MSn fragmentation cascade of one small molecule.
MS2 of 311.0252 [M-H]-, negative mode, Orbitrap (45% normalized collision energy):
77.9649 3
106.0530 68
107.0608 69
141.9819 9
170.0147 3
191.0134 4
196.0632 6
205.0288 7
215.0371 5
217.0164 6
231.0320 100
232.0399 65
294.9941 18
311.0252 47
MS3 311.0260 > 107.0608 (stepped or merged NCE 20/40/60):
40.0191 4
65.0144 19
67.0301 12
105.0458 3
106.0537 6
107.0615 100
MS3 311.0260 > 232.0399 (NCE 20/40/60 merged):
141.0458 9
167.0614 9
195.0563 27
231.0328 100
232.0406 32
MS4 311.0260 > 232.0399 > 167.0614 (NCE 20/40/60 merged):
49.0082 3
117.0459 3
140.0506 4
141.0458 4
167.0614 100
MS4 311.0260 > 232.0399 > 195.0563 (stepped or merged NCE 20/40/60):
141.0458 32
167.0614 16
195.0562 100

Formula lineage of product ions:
C13H12ClN2O3S- -(C7H5ClO3S)-> C6H7N2-
{"formula": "C13H13ClN2O3S", "name": "5-chloro-2-methoxy-N-(2-methylpyridin-4-yl)benzene-1-sulfonamide", "smiles": "COc1ccc(Cl)cc1S(=O)(=O)Nc1ccnc(C)c1"}
